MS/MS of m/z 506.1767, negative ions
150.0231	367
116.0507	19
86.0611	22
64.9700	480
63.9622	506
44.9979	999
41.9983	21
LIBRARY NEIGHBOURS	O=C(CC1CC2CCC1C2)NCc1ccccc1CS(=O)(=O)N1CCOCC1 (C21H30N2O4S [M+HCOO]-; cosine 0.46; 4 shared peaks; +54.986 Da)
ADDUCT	[M+HCOO]-
CANDIDATE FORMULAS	C23H28FN3O4S (+0.1 ppm), C16H36N3O6PS2 (+0.4 ppm), C14H31N5O10S (-1.4 ppm), C15H32N3O11P (+2.3 ppm), C23H31N3O3S2 (-4.7 ppm); 108 CHNOPSFCl formulas within 5 ppm
FORMULA	C23H28FN3O4S
PRECURSOR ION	C24H29FN3O6S-
FRAGMENTS	150.0231 C4H8NO3S-; 64.9700 HO2S-; 63.9622 O2S-
GROUPS	sulfonamide; urea; benzene ring; morpholine; pyrrolidine; aryl fluoride
SMILES	O=C(NCc1ccccc1CS(=O)(=O)N1CCOCC1)N1CCCC1c1ccc(F)cc1
INSTRUMENT	Orbitrap ID-X
COLLISION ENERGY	NCE 60
